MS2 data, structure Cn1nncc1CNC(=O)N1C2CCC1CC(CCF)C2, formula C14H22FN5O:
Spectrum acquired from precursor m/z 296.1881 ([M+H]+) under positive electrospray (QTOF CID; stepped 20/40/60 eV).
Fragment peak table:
mz,intensity,formula
97.0396,4,
97.0636,7,
139.0621,100,C5H7N4O+
141.1079,4,C9H14F+
158.1347,11,C9H17FN+
296.1887,74,C14H23FN5O+
CCS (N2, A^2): 162.0
